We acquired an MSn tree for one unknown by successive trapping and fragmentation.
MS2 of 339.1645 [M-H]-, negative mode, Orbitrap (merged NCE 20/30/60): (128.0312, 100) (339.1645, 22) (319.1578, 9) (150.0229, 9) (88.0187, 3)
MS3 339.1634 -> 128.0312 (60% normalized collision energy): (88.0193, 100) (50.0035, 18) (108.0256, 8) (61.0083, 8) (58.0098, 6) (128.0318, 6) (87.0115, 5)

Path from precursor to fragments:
C16H21F2N4O2- -(C10H17N3O2)-> C6H4F2N-
Question: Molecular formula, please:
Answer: C16H22F2N4O2
Question: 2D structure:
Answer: CN(C)C(=O)N1CCC(CNC(=O)Nc2c(F)cccc2F)CC1
